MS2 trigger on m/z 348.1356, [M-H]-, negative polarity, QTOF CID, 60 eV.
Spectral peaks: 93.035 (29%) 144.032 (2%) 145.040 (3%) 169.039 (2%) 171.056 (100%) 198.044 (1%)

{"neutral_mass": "349.1426", "precursor_ion": "C20H18N3O3-", "fragments": "171.056 C10H7N2O-; 93.035 C6H5O-", "formula": "C20H19N3O3", "rdbe": "13", "groups": "amide; benzene ring; pyrimidine", "smiles": "O=C(CCc1nc2ccccc2c(=O)[nH]1)N1CC(Oc2ccccc2)C1", "name": "2-[3-oxo-3-(3-phenoxyazetidin-1-yl)propyl]-3,4-dihydroquinazolin-4-one"}
